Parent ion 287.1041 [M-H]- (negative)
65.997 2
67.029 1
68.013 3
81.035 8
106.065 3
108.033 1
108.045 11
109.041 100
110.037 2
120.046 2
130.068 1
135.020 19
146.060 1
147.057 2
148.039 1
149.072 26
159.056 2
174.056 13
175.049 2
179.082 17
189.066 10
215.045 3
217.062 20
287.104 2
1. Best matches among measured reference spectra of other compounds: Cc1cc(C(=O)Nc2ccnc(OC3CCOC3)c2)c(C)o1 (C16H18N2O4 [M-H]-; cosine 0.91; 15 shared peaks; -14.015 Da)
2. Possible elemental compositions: C15H16N2O4 (+1.3 ppm), C13H21FN2S2 (-5.7 ppm), C10H22FO6P (-8.4 ppm); 39 CHNOPSFCl formulas within 10 ppm
3. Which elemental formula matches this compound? C15H16N2O4
4. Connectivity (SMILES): Cc1occc1C(=O)Nc1ccnc(OC2CCOC2)c1
5. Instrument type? Bruker timsTOF Pro 2
6. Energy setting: 40 eV
7. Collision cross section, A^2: 173.5
